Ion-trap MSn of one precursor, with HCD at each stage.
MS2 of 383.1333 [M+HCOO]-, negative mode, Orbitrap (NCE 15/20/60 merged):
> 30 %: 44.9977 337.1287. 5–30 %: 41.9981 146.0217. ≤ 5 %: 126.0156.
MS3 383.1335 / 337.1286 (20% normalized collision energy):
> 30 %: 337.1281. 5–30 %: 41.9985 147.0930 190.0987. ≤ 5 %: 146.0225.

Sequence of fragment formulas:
C17H18F3N4O3-, minus CH2O2 gives C16H16F3N4O-
{"formula": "C16H17F3N4O", "smiles": "O=C(c1ncccc1C(F)(F)F)N1CCC(Cc2ncc[nH]2)CC1"}
